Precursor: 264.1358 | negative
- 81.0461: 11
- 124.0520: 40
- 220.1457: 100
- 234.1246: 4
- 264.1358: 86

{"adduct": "[M-H]-", "formula": "C13H19N3O3", "smiles": "Cc1cc(C(=O)N2CCC(C(=O)O)(C(C)C)C2)n[nH]1", "instrument": "Bruker timsTOF Pro 2", "collision_energy": "20/40/60 eV combined", "ccs": "162.0"}
